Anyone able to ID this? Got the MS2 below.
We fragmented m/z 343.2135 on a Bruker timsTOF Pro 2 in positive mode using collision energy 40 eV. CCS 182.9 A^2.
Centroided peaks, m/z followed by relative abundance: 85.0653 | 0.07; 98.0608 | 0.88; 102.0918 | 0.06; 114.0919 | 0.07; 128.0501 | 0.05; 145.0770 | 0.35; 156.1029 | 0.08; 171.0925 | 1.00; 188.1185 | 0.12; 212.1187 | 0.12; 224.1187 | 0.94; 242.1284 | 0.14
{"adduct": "[M+H]+", "formula": "C19H26N4O2", "smiles": "CC(C)(C)C(=O)NCCC(=O)NCCNc1ccc2ccccc2n1"}
